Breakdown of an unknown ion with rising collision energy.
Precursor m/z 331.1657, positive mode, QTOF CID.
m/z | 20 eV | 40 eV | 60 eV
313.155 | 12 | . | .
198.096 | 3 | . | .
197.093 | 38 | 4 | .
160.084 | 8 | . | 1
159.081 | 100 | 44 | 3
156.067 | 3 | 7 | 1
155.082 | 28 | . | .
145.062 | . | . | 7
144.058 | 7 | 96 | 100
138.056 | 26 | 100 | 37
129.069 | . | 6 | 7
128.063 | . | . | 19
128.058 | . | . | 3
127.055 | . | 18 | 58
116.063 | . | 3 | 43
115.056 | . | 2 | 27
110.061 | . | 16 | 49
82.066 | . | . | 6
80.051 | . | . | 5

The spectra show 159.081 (C11H11O+) as the strongest signal at low energy, with 144.058 (C10H8O+) taking its place at high energy.
Question: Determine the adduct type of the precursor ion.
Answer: [M+H]+
Question: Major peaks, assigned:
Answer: 313.155 C18H21N2O3+; 197.093 C9H13N2O3+; 159.081 C11H11O+; 155.082 C7H11N2O2+; 144.058 C10H8O+; 138.056 C7H8NO2+; 128.063 C10H8+; 127.055 C10H7+
Question: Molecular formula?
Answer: C18H22N2O4
Question: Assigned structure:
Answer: CCCc1nc(C(=O)N2CC(O)CC2c2cccc(OC)c2)co1
